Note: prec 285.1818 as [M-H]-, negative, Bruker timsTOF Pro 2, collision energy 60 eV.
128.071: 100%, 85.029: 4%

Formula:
C14H26N2O4
Deduced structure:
C(=O)(NCC(CC)(CC)OC)N1CCC(C)(C(=O)O)C1
